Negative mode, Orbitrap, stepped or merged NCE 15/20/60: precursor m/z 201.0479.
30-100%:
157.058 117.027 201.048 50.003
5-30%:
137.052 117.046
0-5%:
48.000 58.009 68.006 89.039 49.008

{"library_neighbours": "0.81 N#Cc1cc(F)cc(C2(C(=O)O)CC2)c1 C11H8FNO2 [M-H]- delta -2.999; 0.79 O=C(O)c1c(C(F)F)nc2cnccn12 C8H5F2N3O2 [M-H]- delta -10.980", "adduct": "[M-H]-", "neutral_mass": "202.0554", "candidate_formulas": "C8H8F2N2O2 (-1.0 ppm), C13H11Cl (+1.2 ppm), C9H12FO2P (-3.6 ppm), C10H12ClFO (-4.4 ppm), C11H7FN2O (+4.6 ppm)", "formula": "C8H8F2N2O2", "precursor_ion": "C8H7F2N2O2-", "fragments": "157.058 C7H7F2N2-; 137.052 C7H6FN2-; 117.046 C7H5N2-; 117.027 C4H3F2N2-", "neutral_losses": "CO2 (carbon dioxide) to 157.058", "smiles": "O=C(O)c1cn(C2CC2)nc1C(F)F"}
